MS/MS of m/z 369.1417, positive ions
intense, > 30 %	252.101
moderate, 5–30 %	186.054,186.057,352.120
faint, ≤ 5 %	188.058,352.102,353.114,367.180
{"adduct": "[M+NH4]+", "formula": "C18H16F3NO3", "fragments": "252.101 C16H14NO2+, 186.054 C9H7F3N+", "smiles": "O=C1C2C3C=CC(C3)C2C(=O)N1c1cccc(COCC(F)(F)F)c1", "name": "4-{3-[(2,2,2-trifluoroethoxy)methyl]phenyl}-4-azatricyclo[5.2.1.0,2,6]dec-8-ene-3,5-dione", "instrument": "Bruker timsTOF Pro 2", "collision_energy": "20 eV", "ccs": "183.3"}
